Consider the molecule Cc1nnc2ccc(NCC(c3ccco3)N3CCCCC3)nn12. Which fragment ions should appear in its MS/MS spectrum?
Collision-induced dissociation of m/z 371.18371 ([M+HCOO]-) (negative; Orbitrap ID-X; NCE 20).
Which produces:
|| m/z || Int. % ||
|| 325.17822 || 100 ||
|| 44.99786 || 59 ||
|| 161.07047 || 5 ||
